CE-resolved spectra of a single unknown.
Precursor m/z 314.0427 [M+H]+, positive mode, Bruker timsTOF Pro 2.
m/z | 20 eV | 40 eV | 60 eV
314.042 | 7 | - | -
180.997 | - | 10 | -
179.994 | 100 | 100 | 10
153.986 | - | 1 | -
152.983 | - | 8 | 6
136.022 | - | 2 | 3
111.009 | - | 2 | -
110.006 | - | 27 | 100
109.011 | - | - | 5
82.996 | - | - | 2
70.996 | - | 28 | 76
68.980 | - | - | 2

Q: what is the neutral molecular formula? C15H11N3OS2. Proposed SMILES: Cc1ccn(Cc2csc(-c3ccsc3)n2)c(=O)c1C#N.
